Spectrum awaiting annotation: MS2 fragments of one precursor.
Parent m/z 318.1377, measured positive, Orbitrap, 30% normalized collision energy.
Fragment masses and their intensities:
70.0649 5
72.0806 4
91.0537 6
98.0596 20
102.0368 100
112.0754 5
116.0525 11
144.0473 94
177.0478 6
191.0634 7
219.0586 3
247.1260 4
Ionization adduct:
[M+H]+
From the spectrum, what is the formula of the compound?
C15H19N5OS
Which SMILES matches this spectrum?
Cc1ccc(-n2nnnc2SCC(=O)N2CCCC2)cc1C
